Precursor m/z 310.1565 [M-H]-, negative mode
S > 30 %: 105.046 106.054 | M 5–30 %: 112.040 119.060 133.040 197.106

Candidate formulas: C11H21N9S (-0.9 ppm), C18H21N3O2 (+1.3 ppm), C15H25ClF3N (+3.3 ppm), C11H26N3O5P (+8.9 ppm), C14H17N9 (+9.9 ppm); 26 CHNOPSFCl formulas within 10 ppm
What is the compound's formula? C18H21N3O2
Annotate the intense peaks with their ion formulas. 197.106 C13H13N2-, 133.040 C7H5N2O-, 119.060 C7H7N2-, 112.040 C5H6NO2-, 106.054 C6H6N2-, 105.046 C6H5N2-
Functional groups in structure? amide; benzene ring; pyridine
Output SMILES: CCC(=O)NCC(=O)Nc1cc(CCc2ccccc2)ccn1
Common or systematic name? N-({[4-(2-phenylethyl)pyridin-2-yl]carbamoyl}methyl)propanamide
Instrument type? Bruker timsTOF Pro 2
Collision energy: 60 eV
Collision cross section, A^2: 188.3
